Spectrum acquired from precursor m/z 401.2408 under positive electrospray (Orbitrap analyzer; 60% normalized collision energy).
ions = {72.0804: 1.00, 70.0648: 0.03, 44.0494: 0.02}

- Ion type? [M+H]+
- What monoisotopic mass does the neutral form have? 400.2335
- Give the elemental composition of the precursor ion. C19H29N8O2+
- Assigned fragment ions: 72.0804 C4H10N+, 70.0648 C4H8N+
- Peak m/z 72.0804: C4H10N+
- Which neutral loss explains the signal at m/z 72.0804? C15H19N7O2
- Which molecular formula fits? C19H28N8O2
- Equivalents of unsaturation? 10
- Key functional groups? tertiary amine, pyridine, imidazole, pyrimidine
- Output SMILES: CCCCNc1nc(N)c2[nH]c(=O)n(Cc3ccc(OCCN(C)C)nc3)c2n1
